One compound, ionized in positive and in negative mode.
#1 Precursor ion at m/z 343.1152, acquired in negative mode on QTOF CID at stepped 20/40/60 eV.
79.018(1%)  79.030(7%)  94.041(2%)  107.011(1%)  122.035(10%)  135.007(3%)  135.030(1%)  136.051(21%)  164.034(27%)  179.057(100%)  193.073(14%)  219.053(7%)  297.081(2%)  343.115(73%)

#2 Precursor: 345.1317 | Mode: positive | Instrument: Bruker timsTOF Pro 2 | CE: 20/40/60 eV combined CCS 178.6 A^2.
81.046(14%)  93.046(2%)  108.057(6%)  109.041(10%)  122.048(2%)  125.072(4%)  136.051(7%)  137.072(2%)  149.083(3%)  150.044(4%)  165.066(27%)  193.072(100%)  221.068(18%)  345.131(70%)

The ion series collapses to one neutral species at 344.1225 from 343.1152 as [M-H]-; 344.1244 from 345.1317 as [M+H]+.
Q: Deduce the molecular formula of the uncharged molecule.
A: C15H16N6O4
Q: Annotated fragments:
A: from the [M+H]+ precursor, 221.068 C9H9N4O3+; 193.072 C8H9N4O2+; 165.066 C8H9N2O2+; 109.041 C5H5N2O+; 81.046 C4H5N2+
Q: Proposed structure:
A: COc1cccc(NC(=O)Cn2cnc3c2c(=O)n(C)c(=O)n3C)n1
Q: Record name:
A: 2-(1,3-dimethyl-2,6-dioxo-2,3,6,7-tetrahydro-1H-purin-7-yl)-N-(6-methoxypyridin-2-yl)acetamide
